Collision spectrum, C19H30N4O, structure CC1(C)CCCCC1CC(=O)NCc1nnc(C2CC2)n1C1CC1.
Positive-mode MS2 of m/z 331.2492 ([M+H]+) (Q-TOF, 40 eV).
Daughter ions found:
162.1037 100
179.1301 94
122.0722 24
150.1038 16
331.2496 11
111.1174 7
137.0831 6
110.0722 6
Collision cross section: 189.9
